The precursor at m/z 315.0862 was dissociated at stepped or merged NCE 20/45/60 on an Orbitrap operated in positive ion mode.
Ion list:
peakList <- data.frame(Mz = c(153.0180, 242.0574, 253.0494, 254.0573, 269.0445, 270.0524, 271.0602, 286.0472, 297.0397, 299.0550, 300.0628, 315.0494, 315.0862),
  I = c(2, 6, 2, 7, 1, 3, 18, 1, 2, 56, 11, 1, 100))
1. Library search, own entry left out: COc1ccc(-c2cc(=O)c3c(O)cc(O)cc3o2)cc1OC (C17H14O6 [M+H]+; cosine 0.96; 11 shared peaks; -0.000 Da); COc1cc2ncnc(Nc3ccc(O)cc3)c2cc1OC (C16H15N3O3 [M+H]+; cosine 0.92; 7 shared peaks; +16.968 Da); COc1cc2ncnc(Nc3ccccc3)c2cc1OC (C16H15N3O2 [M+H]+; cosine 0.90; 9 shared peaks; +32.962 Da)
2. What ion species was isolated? [M+H]+
3. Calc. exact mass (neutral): 314.0790
4. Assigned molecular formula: C17H14O6
5. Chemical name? Velutin
6. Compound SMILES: COc1cc(O)c2c(=O)cc(-c3ccc(O)c(OC)c3)oc2c1
7. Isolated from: Lethedon tannensis, Artemisia gmelinii, among others
